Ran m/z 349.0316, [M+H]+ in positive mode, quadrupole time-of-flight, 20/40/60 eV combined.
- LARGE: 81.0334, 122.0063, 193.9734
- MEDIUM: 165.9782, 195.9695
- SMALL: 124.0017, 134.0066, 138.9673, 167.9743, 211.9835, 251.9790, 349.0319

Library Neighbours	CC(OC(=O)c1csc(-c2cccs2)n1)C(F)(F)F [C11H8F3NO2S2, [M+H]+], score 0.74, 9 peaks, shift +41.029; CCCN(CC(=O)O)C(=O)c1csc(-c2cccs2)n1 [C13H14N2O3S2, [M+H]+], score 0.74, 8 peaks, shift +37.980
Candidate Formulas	C8H9F4N4O5P (-1.0 ppm), C15H12N2O4S2 (+1.4 ppm), C16H8N6S2 (-2.5 ppm), C12H8N6O5S (-9.7 ppm); 140 CHNOPSFCl formulas within 10 ppm
Formula	C15H12N2O4S2
Smiles	O=C(COC(=O)c1csc(-c2cccs2)n1)NCc1ccco1
Name	{[(furan-2-yl)methyl]carbamoyl}methyl 2-(thiophen-2-yl)-1,3-thiazole-4-carboxylate
